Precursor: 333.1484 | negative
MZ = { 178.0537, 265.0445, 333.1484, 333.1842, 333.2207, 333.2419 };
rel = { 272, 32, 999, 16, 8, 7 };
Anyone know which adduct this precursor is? [M-H]-. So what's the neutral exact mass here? 334.1562. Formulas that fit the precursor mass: C17H31ClS2 (+0.3 ppm), C15H19FN6O2 (+1.0 ppm), C14H26N2O5S (-1.7 ppm), C14H24ClFN4O2 (-4.5 ppm), C10H19F5N6O (+4.9 ppm); 24 CHNOPSFCl formulas within 5 ppm. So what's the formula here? C14H26N2O5S. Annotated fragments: 178.0537 C6H12NO3S-. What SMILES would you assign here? CC1(C)CCN(S(=O)(=O)N2CCOC(C)(C)C2)C(C(=O)O)C1. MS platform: Orbitrap ID-X. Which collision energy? NCE 20.
